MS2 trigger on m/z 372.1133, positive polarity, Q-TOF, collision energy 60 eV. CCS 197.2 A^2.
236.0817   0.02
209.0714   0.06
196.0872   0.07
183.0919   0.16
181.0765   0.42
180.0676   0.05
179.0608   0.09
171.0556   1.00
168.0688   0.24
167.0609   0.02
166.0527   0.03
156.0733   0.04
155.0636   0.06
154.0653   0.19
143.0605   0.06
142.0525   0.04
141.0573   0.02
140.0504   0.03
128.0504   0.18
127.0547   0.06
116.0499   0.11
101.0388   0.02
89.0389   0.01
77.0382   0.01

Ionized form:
[M+H]+
Enter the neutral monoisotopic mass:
371.1052
Formula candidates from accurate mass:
C17H17N5O3S (+2.2 ppm), C9H18F5N5O3S (+2.6 ppm), C14H16ClF2N7O (-3.4 ppm); 114 CHNOPSFCl formulas within 10 ppm
What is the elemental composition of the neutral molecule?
C17H17N5O3S
Candidate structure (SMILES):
Cc1c(C(=O)NC2CCS(=O)(=O)C2)nnn1-c1cccc2ncccc12
Best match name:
N-(1,1-dioxo-1lambda6-thiolan-3-yl)-5-methyl-1-(quinolin-5-yl)-1H-1,2,3-triazole-4-carboxamide
